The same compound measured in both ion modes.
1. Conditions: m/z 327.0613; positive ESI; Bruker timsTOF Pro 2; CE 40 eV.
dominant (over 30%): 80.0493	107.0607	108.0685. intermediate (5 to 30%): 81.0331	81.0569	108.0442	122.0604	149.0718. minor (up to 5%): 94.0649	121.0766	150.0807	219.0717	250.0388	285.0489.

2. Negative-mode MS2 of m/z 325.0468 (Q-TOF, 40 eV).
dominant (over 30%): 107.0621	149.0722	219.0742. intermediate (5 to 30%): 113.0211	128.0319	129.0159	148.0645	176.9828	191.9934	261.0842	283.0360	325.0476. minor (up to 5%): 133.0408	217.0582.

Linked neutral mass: 326.0540 from 327.0613 as [M+H]+, 326.0541 from 325.0468 as [M-H]-
formula: C14H12F2N2O3S
fragments: from the [M-H]- precursor, 283.0360 C12H9F2N2O2S-; 176.9828 C6H3F2O2S-; 149.0722 C8H9N2O-; 148.0645 C8H8N2O-; 113.0211 C6H3F2-
smiles: CC(=O)Nc1cccc(NS(=O)(=O)c2ccc(F)c(F)c2)c1
